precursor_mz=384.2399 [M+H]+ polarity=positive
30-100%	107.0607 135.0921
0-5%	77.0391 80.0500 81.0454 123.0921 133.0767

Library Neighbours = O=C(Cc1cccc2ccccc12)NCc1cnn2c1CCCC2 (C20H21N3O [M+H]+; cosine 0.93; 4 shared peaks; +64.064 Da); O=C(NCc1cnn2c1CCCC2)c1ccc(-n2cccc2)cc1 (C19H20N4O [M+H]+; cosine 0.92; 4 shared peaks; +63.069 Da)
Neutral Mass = 383.2321
Formula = C21H29N5O2
Smiles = O=C(NCc1cnn2c1CCCC2)C1C2CCC1(c1ccnn1CCOC)C2
Instrument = Bruker timsTOF Pro 2
Collision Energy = 60 eV
Ccs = 197.8
